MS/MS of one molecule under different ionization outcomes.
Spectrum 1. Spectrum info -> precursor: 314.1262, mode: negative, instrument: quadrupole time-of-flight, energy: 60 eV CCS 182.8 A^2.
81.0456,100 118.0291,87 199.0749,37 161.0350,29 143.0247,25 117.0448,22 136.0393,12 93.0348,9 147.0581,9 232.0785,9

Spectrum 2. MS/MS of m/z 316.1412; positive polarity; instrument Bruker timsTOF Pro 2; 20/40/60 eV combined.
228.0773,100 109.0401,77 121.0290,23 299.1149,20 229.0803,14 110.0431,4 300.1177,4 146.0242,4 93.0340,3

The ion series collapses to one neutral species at 315.1335 from 314.1262 as [M-H]-; 315.1339 from 316.1412 as [M+H]+.
Q: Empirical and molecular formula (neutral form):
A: C15H17N5O3
Q: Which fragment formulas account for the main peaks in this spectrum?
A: from the [M-H]- precursor, 147.0581 C8H7N2O-, 81.0456 C4H5N2-
Q: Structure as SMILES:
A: Cn1nccc1C(=O)Nc1ccc(C(=O)NCCC(N)=O)cc1
